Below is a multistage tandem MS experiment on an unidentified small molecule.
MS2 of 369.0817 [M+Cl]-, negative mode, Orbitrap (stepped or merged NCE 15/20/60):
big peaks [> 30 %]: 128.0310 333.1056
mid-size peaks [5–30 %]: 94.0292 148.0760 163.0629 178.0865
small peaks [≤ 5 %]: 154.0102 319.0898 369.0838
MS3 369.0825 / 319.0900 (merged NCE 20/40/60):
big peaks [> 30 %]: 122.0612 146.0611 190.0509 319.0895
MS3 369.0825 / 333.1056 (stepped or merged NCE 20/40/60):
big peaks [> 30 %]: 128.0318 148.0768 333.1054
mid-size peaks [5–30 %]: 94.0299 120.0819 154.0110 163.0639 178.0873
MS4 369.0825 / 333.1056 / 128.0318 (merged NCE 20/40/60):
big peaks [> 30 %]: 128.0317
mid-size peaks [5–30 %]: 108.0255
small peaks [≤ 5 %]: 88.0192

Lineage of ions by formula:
C17H16ClF2N2O3-, minus CH3Cl gives C16H13F2N2O3-
C17H16ClF2N2O3-, minus ClH gives C17H15F2N2O3-, minus C11H11NO3 gives C6H4F2N-
formula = C17H16F2N2O3
smiles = COc1cc(=O)n2c(c1C(=O)Nc1cc(F)cc(F)c1)CCCC2
name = N-(3,5-difluorophenyl)-8-methoxy-6-oxo-2,3,4,6-tetrahydro-1H-quinolizine-9-carboxamide
